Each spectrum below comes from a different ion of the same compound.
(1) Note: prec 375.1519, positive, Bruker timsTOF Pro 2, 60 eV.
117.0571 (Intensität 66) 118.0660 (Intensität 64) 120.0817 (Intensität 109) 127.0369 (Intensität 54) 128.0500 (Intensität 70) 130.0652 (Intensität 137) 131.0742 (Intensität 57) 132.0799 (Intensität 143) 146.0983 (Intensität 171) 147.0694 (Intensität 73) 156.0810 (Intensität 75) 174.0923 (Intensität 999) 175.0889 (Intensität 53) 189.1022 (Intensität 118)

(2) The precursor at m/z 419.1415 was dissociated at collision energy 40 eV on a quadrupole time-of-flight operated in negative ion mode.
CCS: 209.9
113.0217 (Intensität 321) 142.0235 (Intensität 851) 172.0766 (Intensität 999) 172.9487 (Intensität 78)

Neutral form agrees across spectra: 374.1446 from 375.1519 as [M+H]+, 374.1433 from 419.1415 as [M+HCOO]-.
Formula: C20H20F2N2O3
Fragments: from the [M+H]+ precursor, 189.1022 C11H13N2O+; 156.0810 C11H10N+; 132.0799 C9H10N+; 130.0652 C9H8N+; 128.0500 C9H6N+
Smiles: COC(C(=O)NC(C)c1ccc2c(c1)CCC(=O)N2)c1cc(F)cc(F)c1
